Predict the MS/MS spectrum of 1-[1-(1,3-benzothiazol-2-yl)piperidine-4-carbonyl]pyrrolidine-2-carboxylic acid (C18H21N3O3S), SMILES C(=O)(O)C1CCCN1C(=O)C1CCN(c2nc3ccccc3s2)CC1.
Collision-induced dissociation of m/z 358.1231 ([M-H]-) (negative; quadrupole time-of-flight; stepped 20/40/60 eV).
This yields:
>30%: [114.056 [C5H8NO2-] / 149.018 [C7H5N2S-] / 358.122 [C18H20N3O3S-]]
5-30%: [148.011 [C7H4N2S-] / 175.034 [C9H7N2S-] / 217.081 [C12H13N2S-] / 243.060 [C13H11N2OS-] / 314.132 [C17H20N3OS-]]
<5%: [134.008 [C7H4NS-] / 163.034 [C8H7N2S-] / 215.064 [C12H11N2S-]]
Collision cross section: 198.2
